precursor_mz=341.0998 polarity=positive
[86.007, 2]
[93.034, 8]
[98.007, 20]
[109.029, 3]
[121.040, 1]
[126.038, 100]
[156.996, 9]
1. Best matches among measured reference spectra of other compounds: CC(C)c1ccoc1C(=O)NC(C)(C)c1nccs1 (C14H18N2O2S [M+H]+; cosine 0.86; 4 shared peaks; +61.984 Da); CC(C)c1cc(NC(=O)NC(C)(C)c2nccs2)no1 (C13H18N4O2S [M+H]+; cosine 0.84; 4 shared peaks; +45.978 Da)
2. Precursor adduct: [M+H]+
3. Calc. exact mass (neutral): 340.0915
4. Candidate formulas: C15H18ClFN4S (+0.1 ppm), C15H20N2O3S2 (+2.9 ppm), C17H19Cl2FN2 (+4.7 ppm), C17H21ClO3S (+7.4 ppm); 93 CHNOPSFCl formulas within 10 ppm
5. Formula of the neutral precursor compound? C15H20N2O3S2
6. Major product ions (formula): 156.996 C6H5O3S+; 126.038 C6H8NS+; 98.007 C4H4NS+; 93.034 C6H5O+
7. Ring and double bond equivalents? 7
8. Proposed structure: CCC(NS(=O)(=O)c1ccc(OC(C)C)cc1)c1nccs1
9. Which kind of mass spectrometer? Bruker timsTOF Pro 2
10. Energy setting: 40 eV
11. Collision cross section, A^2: 181.0
